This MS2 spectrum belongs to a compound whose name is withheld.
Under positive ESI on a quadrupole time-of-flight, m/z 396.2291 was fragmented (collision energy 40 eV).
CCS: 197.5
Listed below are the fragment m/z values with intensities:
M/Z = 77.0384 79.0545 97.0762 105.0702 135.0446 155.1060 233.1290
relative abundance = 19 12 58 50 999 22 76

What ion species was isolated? [M+H]+. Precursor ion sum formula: C23H30N3O3+. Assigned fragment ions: 233.1290 C13H17N2O2+, 135.0446 C8H7O2+, 105.0702 C8H9+, 97.0762 C5H9N2+. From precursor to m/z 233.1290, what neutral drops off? C10H13NO. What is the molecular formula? C23H29N3O3. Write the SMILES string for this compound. CC(c1ccccc1)N(C)C(=O)CN1CCN(Cc2ccc3c(c2)OCO3)CC1. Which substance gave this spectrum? 2-{4-[(1,3-dioxaindan-5-yl)methyl]piperazin-1-yl}-N-methyl-N-(1-phenylethyl)acetamide.
